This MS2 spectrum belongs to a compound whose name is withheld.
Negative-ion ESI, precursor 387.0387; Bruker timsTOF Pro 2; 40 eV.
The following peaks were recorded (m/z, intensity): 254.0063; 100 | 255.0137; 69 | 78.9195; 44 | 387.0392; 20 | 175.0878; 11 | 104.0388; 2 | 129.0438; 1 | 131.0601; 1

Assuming [M-H]-, subtracting the adduct gives 387.0387 + 1.0073 = 388.0460 Da for the neutral.
Elemental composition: C15H21BrN2O3S, +0.9 ppm, RDBE 6.
Working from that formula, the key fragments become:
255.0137 C10H12BrN2O-, loss of C5H8O2S
254.0063 C10H11BrN2O-, loss of C5H9O2S
175.0878 C10H11N2O-, loss of C5H9BrO2S
78.9195 Br-, loss of C15H20N2O3S; bromide
Suggested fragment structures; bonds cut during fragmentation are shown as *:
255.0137 *Nc1cc(N2CCOCC2)ccc1Br
254.0063 *Nc1cc(N2CCOCC2)ccc1Br
175.0878 *Nc1cc(N2CCOCC2)ccc1*
Identified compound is N-[2-bromo-5-(morpholin-4-yl)phenyl]pent-4-ene-1-sulfonamide; C15H21BrN2O3S; C(C=C)CCS(=O)(=O)Nc1cc(N2CCOCC2)ccc1Br
